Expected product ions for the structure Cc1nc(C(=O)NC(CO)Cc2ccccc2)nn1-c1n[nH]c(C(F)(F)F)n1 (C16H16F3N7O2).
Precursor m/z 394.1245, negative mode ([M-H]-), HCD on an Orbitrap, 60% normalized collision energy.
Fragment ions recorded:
strong (>30%): 175.0230
medium (5-30%): 151.0231 217.0448 286.0665
weak (<5%): 65.0140 80.0249
